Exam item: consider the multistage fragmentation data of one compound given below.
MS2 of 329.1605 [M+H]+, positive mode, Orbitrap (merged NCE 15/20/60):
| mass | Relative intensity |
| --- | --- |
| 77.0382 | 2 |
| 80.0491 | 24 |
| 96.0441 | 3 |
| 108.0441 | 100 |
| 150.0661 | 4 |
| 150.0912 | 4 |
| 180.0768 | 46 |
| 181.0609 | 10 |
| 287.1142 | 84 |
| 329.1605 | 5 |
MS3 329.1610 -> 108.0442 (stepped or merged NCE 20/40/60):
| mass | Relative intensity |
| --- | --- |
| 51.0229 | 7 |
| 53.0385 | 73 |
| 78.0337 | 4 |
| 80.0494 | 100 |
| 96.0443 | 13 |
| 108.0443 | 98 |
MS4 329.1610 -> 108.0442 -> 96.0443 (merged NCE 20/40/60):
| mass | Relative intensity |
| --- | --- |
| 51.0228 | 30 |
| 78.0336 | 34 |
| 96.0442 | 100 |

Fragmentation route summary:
C17H21N4O3+ -(C11H15N3O2)-> C6H6NO+ -(C)-> C5H6NO+
From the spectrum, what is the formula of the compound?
C17H20N4O3
Connectivity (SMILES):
CC(C)Oc1ncccc1CNC(=O)c1cc2c(nn1)CCOC2
Assigned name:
N-{[2-(propan-2-yloxy)pyridin-3-yl]methyl}-5H,7H,8H-pyrano[4,3-c]pyridazine-3-carboxamide
